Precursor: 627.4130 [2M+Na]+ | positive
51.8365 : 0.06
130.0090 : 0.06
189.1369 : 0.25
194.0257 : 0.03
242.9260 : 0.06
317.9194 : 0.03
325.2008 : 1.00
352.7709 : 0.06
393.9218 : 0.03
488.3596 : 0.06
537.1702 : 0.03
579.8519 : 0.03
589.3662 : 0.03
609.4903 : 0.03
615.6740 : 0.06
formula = C17H26N4O
fragments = 325.2008 C17H26N4NaO+, 189.1369 C10H18N2Na+
rdbe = 7
name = 3-[methyl({2-[1-(pyridin-4-yl)piperidin-4-yl]ethyl})amino]pyrrolidin-2-one
smiles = CN(CCC1CCN(c2ccncc2)CC1)C1CCNC1=O
instrument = Bruker timsTOF Pro 2
collision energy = 60 eV
ccs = 247.0
